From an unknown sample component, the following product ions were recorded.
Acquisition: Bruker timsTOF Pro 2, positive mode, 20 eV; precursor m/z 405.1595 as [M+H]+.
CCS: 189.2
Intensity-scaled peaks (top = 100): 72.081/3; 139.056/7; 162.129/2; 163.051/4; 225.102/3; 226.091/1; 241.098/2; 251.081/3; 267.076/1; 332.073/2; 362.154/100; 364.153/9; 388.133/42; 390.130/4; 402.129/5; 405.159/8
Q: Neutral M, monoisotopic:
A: 404.1518
Q: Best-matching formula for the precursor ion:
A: C19H25N4O4S+
Q: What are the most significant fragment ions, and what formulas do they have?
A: 388.133 C19H22N3O4S+; 362.154 C18H24N3O3S+; 225.102 C14H13N2O+; 163.051 C8H7N2O2+
Q: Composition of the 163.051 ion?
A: C8H7N2O2+
Q: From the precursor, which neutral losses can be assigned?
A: H3N (ammonia) to 388.133; CHNO (isocyanic acid) to 362.154
Q: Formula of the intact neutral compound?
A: C19H24N4O4S
Q: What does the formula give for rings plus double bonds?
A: 10
Q: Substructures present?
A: amide; sulfonamide; urea; benzene ring
Q: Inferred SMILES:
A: CCN(CC)S(=O)(=O)c1ccc(CNC(=O)c2cccc(NC(N)=O)c2)cc1
